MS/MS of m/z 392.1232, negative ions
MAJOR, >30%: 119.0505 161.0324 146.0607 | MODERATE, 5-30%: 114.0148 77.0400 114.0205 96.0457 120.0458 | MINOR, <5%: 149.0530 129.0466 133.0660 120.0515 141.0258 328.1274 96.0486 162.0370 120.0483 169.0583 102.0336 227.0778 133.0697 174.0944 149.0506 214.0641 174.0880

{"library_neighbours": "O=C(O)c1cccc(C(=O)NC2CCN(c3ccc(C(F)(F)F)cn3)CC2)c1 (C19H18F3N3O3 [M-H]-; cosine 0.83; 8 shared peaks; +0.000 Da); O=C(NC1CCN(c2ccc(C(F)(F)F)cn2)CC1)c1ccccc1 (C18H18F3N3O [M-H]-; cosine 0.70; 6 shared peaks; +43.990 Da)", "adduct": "[M-H]-", "candidate_formulas": "C19H18F3N3O3 (+1.1 ppm), C12H24ClN9S2 (+5.1 ppm), C14H21F2N5O4S (+5.7 ppm), C10H28N5O5PS2 (+9.0 ppm); 138 CHNOPSFCl formulas within 10 ppm", "formula": "C19H18F3N3O3", "fragments": "161.0324 C6H4F3N2-, 146.0607 C9H8NO-, 120.0458 C7H6NO-, 96.0457 C5H6NO-, 77.0400 C6H5-", "groups": "carboxylic acid, amide, benzene ring, pyridine, piperidine, trifluoromethyl", "smiles": "O=C(O)c1ccc(C(=O)NC2CCN(c3ccc(C(F)(F)F)cn3)CC2)cc1", "instrument": "Bruker timsTOF Pro 2", "collision_energy": "60 eV", "ccs": "210.3"}
